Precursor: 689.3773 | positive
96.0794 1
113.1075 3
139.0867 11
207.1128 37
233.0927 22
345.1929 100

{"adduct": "[2M+H]+", "neutral_mass": "344.1848", "formula": "C18H24N4O3", "fragments": "345.1929 C18H25N4O3+; 233.0927 C12H13N2O3+; 207.1128 C11H15N2O2+", "smiles": "COC(=O)c1ccc(CNC(=O)NCC23CC(CN2)C3)nc1C1CC1", "instrument": "Bruker timsTOF Pro 2", "collision_energy": "stepped 20/40/60 eV", "ccs": "257.8"}
